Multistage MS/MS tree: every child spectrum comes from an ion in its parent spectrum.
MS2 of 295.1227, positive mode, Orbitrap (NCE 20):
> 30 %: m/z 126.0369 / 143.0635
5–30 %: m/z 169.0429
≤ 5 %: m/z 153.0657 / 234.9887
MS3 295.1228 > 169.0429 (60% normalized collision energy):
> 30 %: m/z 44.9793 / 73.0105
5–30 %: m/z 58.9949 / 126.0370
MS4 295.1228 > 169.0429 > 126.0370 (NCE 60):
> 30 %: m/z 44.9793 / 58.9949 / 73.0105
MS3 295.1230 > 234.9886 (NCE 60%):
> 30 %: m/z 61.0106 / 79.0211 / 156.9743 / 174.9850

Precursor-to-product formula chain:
C13H19N4O2S+ -(C6H10N2O)-> C7H9N2OS+ -(CHNO)-> C6H8NS+
- Which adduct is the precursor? [M+H]+
- Give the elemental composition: C13H18N4O2S
- What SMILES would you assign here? CCc1onc(C)c1NC(=O)NC(C)c1ncc(C)s1
